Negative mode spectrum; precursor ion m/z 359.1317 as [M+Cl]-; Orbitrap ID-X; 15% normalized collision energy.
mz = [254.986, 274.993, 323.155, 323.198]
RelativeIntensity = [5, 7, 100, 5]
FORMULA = C15H24N4O2S
GROUPS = secondary amine; sulfonamide; pyrrolidine; pyrazole
SMILES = O=S(=O)(NC1CCNC12CCC2)c1ccnn1CC1CCC1
